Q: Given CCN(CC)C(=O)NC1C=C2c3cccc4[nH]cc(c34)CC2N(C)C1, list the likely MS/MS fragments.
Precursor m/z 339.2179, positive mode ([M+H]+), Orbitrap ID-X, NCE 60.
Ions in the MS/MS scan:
strong (>30%): 167.0727 180.0806 191.0726 192.0804 207.0914 221.1072
medium (5-30%): 208.0993 223.1228
